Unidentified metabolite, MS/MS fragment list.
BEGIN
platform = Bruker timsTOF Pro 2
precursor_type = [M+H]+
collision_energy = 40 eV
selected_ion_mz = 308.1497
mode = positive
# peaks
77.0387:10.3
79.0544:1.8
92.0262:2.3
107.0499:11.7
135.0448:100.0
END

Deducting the [M+H]+ adduct from the precursor gives 308.1497 - 1.0073 = 307.1424 Da.
Mass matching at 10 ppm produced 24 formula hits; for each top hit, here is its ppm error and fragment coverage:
C9H21N7O3S -0.8 ppm, 100%
C16H21NO5 +1.5 ppm, 100%
C9H19ClFN9 -3.8 ppm, 100%
C9H18FN7O4 +6.5 ppm, 100%
Tied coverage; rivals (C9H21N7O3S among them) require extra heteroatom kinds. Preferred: C16H21NO5, +1.5 ppm, RDBE 7.
With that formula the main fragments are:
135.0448 C8H7O2+, loss of C8H15NO3; methylenedioxybenzyl or methoxybenzoyl
107.0499 C7H7O+, loss of C9H15NO4
77.0387 C6H5+, loss of C10H17NO5; phenyl
The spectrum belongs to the C16H21NO5 compound COc1ccc(C(=O)N(CCC(=O)O)C2CCOCC2)cc1.
